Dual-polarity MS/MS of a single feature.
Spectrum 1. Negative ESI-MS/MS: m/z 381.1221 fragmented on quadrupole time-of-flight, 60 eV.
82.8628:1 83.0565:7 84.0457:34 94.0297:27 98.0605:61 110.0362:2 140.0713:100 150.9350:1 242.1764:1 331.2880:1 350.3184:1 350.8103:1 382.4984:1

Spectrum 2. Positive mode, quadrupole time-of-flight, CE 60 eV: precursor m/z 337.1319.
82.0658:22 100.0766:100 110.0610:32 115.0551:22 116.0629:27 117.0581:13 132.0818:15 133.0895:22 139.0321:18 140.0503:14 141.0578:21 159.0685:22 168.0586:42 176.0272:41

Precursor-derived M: 336.1239 from 381.1221 as [M+HCOO]-, 336.1246 from 337.1319 as [M+H]+.
{"formula": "C17H21ClN2O3", "fragments": "from the [M+HCOO]- precursor, 140.0713 C7H10NO2-, 98.0605 C5H8NO-, 94.0297 C5H4NO-, 84.0457 C4H6NO-", "smiles": "O=C(C)N1CCCC(O)(C(=O)N2CCc3cc(Cl)ccc3C2)C1", "name": "1-[3-(6-chloro-1,2,3,4-tetrahydroisoquinoline-2-carbonyl)-3-hydroxypiperidin-1-yl]ethan-1-one"}
